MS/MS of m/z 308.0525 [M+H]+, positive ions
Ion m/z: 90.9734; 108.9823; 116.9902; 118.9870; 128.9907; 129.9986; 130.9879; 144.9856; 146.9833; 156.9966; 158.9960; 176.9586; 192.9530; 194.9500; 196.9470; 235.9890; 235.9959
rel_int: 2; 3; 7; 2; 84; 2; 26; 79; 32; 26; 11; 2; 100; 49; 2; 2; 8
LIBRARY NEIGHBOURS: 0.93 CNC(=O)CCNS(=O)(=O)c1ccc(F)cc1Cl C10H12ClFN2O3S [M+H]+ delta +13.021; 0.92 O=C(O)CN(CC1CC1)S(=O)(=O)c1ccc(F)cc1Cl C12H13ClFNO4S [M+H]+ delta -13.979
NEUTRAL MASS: 307.0445
CANDIDATE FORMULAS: C12H13Cl2F2N3 (-0.8 ppm), C12H15ClFNO3S (+2.3 ppm), C8H5F4N7O2 (+3.7 ppm), C15H14ClNO2S (+6.0 ppm); 70 CHNOPSFCl formulas within 10 ppm
FORMULA: C12H15ClFNO3S
PRECURSOR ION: C12H16ClFNO3S+
GROUPS: sulfonamide, benzene ring, aryl fluoride, aryl chloride
SMILES: CC1CCOCCN1S(=O)(=O)c1c(F)cccc1Cl
NAME: 4-(2-chloro-6-fluorobenzenesulfonyl)-5-methyl-1,4-oxazepane
INSTRUMENT: Bruker timsTOF Pro 2
COLLISION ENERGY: 40 eV
CCS: 153.7
